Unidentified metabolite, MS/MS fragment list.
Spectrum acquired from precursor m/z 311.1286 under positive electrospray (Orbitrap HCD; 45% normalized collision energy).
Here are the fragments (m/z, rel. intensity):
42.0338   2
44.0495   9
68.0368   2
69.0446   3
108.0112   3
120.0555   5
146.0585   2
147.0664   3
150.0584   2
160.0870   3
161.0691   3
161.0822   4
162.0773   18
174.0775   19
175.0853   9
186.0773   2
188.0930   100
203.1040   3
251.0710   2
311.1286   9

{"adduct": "[M+H]+", "formula": "C12H18N6O2S", "groups": "aniline nitrogen; sulfonamide; pyrazole", "smiles": "CCCS(=O)(=O)NCCNc1ccc(-n2cccn2)nn1", "name": "N-(2-((6-(1H-pyrazol-1-yl)pyridazin-3-yl)amino)ethyl)propane-1-sulfonamide"}
